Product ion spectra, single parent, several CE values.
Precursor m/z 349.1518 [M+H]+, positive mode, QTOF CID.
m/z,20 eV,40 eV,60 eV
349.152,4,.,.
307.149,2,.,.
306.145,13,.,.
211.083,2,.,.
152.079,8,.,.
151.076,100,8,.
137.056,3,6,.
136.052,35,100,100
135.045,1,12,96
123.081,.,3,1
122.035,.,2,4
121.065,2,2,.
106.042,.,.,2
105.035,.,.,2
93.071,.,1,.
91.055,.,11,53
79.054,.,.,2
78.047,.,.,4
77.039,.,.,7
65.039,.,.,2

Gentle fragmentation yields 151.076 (C9H11O2+) as the main ion, while stronger fragmentation makes 136.052 (C6H6N3O+) the main ion.
{"formula": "C16H20N4O5", "smiles": "COC(=O)Cn1ccc(NC(=O)NCc2cccc(OC)c2OC)n1"}
